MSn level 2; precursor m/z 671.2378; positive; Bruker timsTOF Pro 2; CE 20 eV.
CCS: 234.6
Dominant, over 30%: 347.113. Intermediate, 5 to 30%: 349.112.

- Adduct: [2M+Na]+
- Chemical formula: C16H21ClN2O3
- Which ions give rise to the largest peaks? 347.113 C16H21ClN2NaO3+
